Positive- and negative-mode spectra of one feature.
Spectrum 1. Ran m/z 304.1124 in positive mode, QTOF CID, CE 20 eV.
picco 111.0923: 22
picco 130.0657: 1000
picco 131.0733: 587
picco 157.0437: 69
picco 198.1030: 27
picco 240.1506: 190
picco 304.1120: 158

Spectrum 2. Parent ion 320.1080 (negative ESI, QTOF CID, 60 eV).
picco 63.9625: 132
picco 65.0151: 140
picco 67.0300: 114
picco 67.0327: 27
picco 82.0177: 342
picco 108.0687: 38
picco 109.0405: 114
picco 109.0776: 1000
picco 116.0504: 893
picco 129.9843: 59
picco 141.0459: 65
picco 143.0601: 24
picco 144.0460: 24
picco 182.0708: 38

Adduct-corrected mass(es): 321.1157 from 304.1124 as [M+H-H2O]+, 321.1153 from 320.1080 as [M-H]-.
1. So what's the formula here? C15H19N3O3S
2. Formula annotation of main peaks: from the [M+H-H2O]+ precursor, 157.0437 C6H9N2OS+, 131.0733 C9H9N+, 130.0657 C9H8N+
3. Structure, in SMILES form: CC(C)n1cnc(S(=O)(=O)Nc2ccccc2C=CCO)c1
